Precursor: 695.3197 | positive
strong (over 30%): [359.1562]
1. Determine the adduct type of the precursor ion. [2M+Na]+
2. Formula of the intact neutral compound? C18H22F2N2O2
3. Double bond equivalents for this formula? 8
4. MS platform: Bruker timsTOF Pro 2
5. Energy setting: 60 eV
6. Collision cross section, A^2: 266.4
